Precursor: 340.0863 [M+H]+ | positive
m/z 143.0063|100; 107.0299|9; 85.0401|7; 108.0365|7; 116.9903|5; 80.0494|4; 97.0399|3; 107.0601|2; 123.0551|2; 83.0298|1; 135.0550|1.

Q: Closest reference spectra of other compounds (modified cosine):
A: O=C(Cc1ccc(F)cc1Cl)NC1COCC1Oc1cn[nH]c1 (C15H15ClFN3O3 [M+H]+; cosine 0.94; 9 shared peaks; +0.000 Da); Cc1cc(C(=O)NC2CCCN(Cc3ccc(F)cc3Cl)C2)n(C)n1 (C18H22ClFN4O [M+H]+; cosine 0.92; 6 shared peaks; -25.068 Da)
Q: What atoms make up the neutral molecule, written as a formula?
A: C15H15ClFN3O3
Q: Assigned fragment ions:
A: 143.0063 C7H5ClF+, 107.0299 C7H4F+, 85.0401 C3H5N2O+
Q: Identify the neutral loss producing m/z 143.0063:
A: C8H11N3O3
Q: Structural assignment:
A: O=C(Cc1ccc(F)c(Cl)c1)NC1COCC1Oc1cn[nH]c1
Q: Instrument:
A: Bruker timsTOF Pro 2
Q: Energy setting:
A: 60 eV
Q: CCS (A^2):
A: 168.5
